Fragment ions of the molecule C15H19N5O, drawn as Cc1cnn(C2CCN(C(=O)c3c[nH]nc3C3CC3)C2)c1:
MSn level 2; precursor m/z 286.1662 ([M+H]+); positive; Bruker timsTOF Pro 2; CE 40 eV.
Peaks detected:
FAINT (0-5%): m/z 83.0600; 108.0458
INTENSE (30-100%): m/z 70.0653; 80.0497; 107.0607; 135.0560; 152.1189
CCS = 166.3
